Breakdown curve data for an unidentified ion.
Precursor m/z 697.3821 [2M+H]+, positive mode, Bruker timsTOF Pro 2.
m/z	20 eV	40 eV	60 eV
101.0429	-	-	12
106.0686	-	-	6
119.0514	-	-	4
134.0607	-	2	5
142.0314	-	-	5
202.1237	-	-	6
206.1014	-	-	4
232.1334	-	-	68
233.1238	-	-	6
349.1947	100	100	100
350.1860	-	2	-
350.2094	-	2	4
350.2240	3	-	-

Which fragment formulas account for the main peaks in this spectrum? 349.1947 C19H29N2O2S+, 232.1334 C14H18NO2+, 101.0429 C5H9S+
Suggest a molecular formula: C19H28N2O2S
Top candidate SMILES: O=C(NCC1CCCS1)c1ccc(CN2CCC(CO)CC2)cc1
